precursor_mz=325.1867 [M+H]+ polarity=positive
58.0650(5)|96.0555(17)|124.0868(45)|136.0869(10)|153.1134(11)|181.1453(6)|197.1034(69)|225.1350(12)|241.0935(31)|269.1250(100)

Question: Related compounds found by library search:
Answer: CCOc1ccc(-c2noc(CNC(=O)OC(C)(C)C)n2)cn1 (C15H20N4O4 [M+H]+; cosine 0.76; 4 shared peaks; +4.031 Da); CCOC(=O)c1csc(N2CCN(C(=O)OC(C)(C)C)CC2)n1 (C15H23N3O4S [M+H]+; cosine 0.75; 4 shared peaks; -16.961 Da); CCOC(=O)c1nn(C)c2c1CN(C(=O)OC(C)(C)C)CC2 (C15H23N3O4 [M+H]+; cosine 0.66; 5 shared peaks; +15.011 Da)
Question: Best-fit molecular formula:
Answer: C15H24N4O4
Question: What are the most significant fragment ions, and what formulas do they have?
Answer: 269.1250 C11H17N4O4+, 241.0935 C9H13N4O4+, 225.1350 C10H17N4O2+, 197.1034 C8H13N4O2+, 153.1134 C7H13N4+, 136.0869 C7H10N3+, 124.0868 C6H10N3+, 96.0555 C4H6N3+
Question: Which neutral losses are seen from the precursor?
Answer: C4H8 (butene) to 269.1250; C5H8O2 (a Boc group, as isobutene + CO2) to 225.1350
Question: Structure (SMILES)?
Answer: CCOC(=O)n1nc(N)c2c1C(C)(C)N(C(=O)OC(C)(C)C)C2
Question: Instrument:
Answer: Orbitrap ID-X
Question: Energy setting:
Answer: NCE 30
